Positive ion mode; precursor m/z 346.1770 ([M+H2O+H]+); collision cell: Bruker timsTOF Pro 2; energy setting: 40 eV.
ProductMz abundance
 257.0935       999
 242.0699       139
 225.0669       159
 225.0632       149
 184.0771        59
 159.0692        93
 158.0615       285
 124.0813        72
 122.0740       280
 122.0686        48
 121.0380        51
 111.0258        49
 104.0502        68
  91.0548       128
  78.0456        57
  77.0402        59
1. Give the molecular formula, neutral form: C16H18FN7
2. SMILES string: N#Cc1c(F)cccc1N1CCN(Cc2nnnn2C2CC2)CC1
